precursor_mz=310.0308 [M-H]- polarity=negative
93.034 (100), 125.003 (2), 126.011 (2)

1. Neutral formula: C14H14ClNO3S
2. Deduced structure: c1ccccc1OCCS(=O)(=O)Nc1cccc(Cl)c1
3. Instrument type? Orbitrap ID-X
4. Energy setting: NCE 60%
